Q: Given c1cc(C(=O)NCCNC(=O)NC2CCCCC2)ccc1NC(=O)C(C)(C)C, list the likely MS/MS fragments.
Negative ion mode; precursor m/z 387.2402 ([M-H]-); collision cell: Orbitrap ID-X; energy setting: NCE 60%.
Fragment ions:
[41.998, 17][CNO-] [176.107, 100] [215.118, 24][C13H15N2O-] [245.128, 30][C14H17N2O2-] [262.154, 90][C14H20N3O2-] [273.035, 18].
